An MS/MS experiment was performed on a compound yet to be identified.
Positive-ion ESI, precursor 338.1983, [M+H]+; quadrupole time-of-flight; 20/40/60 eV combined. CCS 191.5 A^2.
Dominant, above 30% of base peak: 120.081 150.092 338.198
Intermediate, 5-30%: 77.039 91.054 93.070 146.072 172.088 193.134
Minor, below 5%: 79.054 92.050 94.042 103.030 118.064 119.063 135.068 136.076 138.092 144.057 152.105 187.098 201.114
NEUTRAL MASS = 337.1903
PRECURSOR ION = C19H24N5O+
FRAGMENTS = 193.134 C11H17N2O+; 150.092 C9H12NO+; 146.072 C8H8N3+; 120.081 C8H10N+; 91.054 C7H7+
FORMULA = C19H23N5O
RDBE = 11
GROUPS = methoxy, tertiary amine, nitrile, pyridine, piperazine
SMILES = C1CN(c2cc(C#N)ccn2)CCN1Cc1ncc(C)c(OC)c1C
